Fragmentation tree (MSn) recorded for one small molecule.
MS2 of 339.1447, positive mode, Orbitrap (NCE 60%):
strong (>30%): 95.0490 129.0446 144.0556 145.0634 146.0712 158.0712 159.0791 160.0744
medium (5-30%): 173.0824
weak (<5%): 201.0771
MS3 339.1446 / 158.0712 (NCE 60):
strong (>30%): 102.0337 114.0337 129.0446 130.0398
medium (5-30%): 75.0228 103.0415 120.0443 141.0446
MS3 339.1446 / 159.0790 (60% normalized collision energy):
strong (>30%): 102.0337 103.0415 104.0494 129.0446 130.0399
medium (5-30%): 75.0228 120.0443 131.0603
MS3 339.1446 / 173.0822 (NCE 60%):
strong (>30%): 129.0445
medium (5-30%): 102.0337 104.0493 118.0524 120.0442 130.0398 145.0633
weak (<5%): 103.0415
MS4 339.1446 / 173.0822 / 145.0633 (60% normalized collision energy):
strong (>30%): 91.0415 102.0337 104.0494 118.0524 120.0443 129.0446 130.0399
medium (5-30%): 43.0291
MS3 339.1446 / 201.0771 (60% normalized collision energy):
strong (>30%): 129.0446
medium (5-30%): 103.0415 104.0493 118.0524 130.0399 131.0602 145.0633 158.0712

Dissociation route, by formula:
C18H19N4O3+, minus C9H11NO3 gives C9H8N3+
C18H19N4O3+, minus C9H10NO3 gives C9H9N3+
C18H19N4O3+, minus C9H10O3 gives C9H9N4+, minus CH2N gives C8H7N3+
C18H19N4O3+, minus C8H10O2 gives C10H9N4O+
- What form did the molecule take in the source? [M+H]+
- Identify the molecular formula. C18H18N4O3
- Write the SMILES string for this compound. CCOc1ccccc1OCC(=O)NN=C1N=C(N)c2ccccc21
